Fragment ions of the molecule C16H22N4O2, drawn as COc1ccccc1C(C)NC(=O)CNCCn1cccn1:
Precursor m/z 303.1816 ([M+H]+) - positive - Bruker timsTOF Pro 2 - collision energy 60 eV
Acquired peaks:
              Ion m/z    Relative intensity
-------------------------------------------
               77.038                    76
               79.054                    72
               91.054                    11
               96.081                     4
              103.054                    64
              105.070                   100
              119.050                     3
              120.057                    15
              125.040                     3
              135.081                    21
Ion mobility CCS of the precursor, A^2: 175.0
